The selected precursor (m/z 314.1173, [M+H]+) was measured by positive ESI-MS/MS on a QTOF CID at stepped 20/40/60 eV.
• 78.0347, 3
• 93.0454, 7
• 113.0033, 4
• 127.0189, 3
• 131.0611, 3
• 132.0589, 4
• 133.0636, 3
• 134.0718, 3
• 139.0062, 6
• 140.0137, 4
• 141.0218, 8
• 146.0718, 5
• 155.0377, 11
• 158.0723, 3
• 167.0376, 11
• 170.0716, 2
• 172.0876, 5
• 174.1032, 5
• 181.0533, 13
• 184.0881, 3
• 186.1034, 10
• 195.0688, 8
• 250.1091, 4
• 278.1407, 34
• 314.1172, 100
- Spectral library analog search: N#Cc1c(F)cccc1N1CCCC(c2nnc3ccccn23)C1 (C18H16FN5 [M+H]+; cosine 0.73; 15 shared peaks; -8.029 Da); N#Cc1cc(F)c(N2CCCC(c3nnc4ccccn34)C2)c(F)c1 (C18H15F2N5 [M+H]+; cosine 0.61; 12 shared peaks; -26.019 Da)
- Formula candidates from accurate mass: C13H25ClFNS2 (-0.2 ppm), C16H16ClN5 (+1.9 ppm), C11H18F3N3O2S (+9.1 ppm); 47 CHNOPSFCl formulas within 10 ppm
- So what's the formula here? C16H16ClN5
- Assign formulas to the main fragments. 278.1407 C16H16N5+, 181.0533 C9H10ClN2+, 155.0377 C7H8ClN2+
- Elucidated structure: Clc1cnccc1N1CCCC(c2nnc3ccccn23)C1
